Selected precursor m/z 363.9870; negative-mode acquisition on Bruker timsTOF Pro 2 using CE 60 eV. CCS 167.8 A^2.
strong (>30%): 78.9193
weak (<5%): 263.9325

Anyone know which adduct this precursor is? [M-H]-. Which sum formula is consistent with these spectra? C12H16BrNO5S. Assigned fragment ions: 263.9325 C7H7BrNO3S-; 78.9193 Br-. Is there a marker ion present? 78.9193 = bromide. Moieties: carboxylic acid; methoxy; sulfonamide; benzene ring; aryl bromide. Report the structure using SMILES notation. COc1cc(Br)cc(S(=O)(=O)NC(C(=O)O)C(C)C)c1.
